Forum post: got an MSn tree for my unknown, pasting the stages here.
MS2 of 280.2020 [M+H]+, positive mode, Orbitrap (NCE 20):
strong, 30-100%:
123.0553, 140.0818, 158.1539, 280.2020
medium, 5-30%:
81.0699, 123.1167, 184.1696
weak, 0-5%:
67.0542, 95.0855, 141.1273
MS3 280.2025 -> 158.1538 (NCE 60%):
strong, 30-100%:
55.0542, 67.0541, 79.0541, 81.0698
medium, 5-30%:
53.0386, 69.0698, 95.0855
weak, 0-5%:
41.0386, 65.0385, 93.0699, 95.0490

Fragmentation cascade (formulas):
C15H26N3O2+ -(C6H6N2O)-> C9H20NO+
Write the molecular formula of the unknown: C15H25N3O2. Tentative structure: CC(NC(CCO)C1CCCCC1)c1ccc(=O)[nH]n1.
